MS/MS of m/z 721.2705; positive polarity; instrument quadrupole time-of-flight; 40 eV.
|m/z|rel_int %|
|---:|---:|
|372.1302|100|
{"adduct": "[2M+Na]+", "neutral_mass": "349.1402", "formula": "C18H18F3N3O"}
